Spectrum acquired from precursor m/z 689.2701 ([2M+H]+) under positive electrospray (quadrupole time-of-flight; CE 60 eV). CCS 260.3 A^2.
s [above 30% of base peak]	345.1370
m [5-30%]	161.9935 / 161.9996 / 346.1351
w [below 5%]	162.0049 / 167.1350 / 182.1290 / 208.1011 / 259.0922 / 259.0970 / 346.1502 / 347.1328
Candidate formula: C17H20N4O2S. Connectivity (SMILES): O=C1NCCN1CC1CCN(C(=O)c2cc3ccncc3s2)CC1.
